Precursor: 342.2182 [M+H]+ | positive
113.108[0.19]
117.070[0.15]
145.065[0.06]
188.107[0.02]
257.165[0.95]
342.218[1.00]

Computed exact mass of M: 341.2103
Empirical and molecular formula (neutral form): C20H27N3O2
Which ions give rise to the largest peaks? 257.165 C16H21N2O+, 145.065 C10H9O+, 117.070 C9H9+, 113.108 C6H13N2+
Can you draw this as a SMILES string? CC(C(=O)NC1CC1)N1CCN(C(=O)C2(c3ccccc3)CC2)CC1
Instrument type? Bruker timsTOF Pro 2
Which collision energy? 20 eV
Collision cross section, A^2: 187.4
